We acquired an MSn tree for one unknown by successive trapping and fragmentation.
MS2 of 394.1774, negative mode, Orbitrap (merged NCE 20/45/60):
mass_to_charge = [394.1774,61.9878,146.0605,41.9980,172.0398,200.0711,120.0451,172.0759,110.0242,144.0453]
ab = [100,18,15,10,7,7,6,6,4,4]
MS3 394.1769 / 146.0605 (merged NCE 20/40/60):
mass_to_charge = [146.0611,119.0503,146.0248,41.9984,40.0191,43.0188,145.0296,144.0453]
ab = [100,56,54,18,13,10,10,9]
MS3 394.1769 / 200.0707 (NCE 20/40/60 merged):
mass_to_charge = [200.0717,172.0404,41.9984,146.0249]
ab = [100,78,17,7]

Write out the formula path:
C22H24N3O4-, minus C13H16N2O3 gives C9H8NO-
C22H24N3O4-, minus C10H14N2O2 gives C12H10NO2-
{"adduct": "[M-H]-", "formula": "C22H25N3O4", "smiles": "O=C(NC1CCN(C(=O)c2ccoc2)CC1)C1CCCN1C(=O)c1ccccc1"}
